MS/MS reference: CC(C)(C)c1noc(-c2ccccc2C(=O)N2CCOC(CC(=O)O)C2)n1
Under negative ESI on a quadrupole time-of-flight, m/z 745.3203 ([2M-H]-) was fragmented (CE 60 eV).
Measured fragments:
large, >30%: m/z 245.0927 372.1556 201.1027 288.1352
medium, 5-30%: m/z 310.1562 266.1292 280.1466 283.1456 251.1179 252.1141
small, <5%: m/z 292.1464 254.1303 118.0308 230.0818
